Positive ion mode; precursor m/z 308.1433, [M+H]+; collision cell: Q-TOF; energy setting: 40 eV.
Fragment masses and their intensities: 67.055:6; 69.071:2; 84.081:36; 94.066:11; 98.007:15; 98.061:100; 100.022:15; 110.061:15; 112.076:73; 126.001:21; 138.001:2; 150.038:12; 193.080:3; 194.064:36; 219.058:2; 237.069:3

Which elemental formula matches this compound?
C15H21N3O2S
Double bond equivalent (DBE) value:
7
What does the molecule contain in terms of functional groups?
amide; urea; piperidine; pyrrolidine; thiophene
Output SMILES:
O=C(Nc1ccsc1)C1CCN(C(=O)N2CCCC2)CC1
